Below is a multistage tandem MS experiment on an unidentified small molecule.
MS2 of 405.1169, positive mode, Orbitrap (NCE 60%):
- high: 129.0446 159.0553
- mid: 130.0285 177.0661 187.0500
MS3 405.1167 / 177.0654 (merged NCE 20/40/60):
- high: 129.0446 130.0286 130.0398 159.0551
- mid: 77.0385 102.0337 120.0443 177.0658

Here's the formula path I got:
C19H16F3N4O3+, minus C10H7F3N2O gives C9H9N2O2+
ADDUCT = [M+H]+
FORMULA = C19H15F3N4O3
SMILES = O=C(Cn1cnc2ccccc2c1=O)N1CC(Oc2ccnc(C(F)(F)F)c2)C1
